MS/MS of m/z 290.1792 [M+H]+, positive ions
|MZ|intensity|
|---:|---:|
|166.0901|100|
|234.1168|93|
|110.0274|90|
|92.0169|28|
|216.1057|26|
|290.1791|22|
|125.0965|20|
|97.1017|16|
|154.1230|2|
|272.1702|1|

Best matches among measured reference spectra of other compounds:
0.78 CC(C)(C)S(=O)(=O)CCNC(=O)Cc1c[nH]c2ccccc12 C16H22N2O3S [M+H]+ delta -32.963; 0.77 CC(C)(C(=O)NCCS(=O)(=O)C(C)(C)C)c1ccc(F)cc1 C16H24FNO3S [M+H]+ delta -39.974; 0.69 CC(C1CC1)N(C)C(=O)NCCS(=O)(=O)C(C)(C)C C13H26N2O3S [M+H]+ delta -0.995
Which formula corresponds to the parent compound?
C14H27NO3S
Composition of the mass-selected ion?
C14H28NO3S+
Annotated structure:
CC(C)(C)S(=O)(=O)CCNC(=O)CC1CCCCC1
Instrument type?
Bruker timsTOF Pro 2
Collision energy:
20 eV
CCS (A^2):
170.6
